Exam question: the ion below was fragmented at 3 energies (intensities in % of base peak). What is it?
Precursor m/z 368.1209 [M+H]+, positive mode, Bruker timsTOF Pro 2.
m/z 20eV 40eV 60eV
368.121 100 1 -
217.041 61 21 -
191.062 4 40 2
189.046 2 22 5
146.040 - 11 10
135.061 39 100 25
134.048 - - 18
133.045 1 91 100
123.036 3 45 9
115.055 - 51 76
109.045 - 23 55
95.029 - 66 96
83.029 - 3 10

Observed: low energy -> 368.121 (C20H16F2N3O2+) base peak; high energy -> 133.045 (C9H6F+) base peak.
formula	C20H15F2N3O2
smiles	O=C(NC1CC1c1cccc(F)c1)c1ccc(=O)n(-c2ccc(F)cc2)n1
